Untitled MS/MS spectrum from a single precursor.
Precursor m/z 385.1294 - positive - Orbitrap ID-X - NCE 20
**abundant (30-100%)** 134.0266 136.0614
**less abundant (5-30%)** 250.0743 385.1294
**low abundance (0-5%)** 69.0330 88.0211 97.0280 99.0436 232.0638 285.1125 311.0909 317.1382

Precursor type [M+H]+; M(neutral) = 385.1294 - 1.0073 = 384.1221 Da.
Formula: C14H20N6O5S, +1.4 ppm, RDBE 8 (one of 69 candidates at 5 ppm).
Key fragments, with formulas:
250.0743 C9H16NO5S+, loss of C5H5N5
136.0614 C5H6N5+, loss of C9H15NO5S; protonated adenine
134.0266 C4H8NO2S+, loss of C10H13N5O3
88.0211 C3H6NS+, loss of C11H15N5O5
Observed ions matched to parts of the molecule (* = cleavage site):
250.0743 *C1OC(CSCCC(N)C(=O)O)C(O)C1O
136.0614 *n1cnc2c(N)ncnc21
134.0266 *SCCC(N)C(=O)O
88.0211 *SCCC(*)N
So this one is S-adenosylhomocysteine, C14H20N6O5S, with SMILES Nc1ncnc2c1ncn2C1OC(CSCCC(N)C(=O)O)C(O)C1O.
